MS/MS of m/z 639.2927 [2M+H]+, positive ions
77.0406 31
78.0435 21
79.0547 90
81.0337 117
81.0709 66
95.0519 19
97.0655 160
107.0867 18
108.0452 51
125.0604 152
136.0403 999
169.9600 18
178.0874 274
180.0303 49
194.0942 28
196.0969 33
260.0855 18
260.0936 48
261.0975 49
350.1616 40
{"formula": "C17H21NO5", "smiles": "CC(C)Oc1ccc(C(=O)O)cc1NC(=O)C1CC2CCC1O2", "name": "3-{7-oxabicyclo[2.2.1]heptane-2-amido}-4-(propan-2-yloxy)benzoic acid", "instrument": "Bruker timsTOF Pro 2", "collision_energy": "60 eV", "ccs": "252.1"}
